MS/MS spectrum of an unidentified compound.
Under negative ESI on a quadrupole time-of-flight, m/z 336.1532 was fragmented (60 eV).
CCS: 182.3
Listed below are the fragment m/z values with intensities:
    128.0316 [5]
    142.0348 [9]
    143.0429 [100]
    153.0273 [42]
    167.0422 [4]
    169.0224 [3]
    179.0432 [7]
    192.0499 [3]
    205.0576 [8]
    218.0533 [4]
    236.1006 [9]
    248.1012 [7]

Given [M-H]-, one obtains M = 336.1532 + 1.0073 = 337.1605 Da.
Accurate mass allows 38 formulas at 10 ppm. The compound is C17H21F2N3O2 (+0.9 ppm, 8 rings plus double bonds).
With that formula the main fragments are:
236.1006 C12H12F2N3-, loss of C5H8O2
205.0576 C11H7F2N2-, loss of C6H13NO2
153.0273 C7H3F2N2-, loss of C10H17NO2
143.0429 C6H5F2N2-, loss of C11H15NO2
142.0348 C6H4F2N2-, loss of C11H16NO2
Bond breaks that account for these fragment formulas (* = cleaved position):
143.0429 *Nc1cc(F)c(F)cc1N*
142.0348 *Nc1cc(F)c(F)cc1N*
The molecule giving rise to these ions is CC(=O)Nc1cc(F)c(F)cc1NC(=O)C1CCN(C2CC2)CC1 (C17H21F2N3O2).
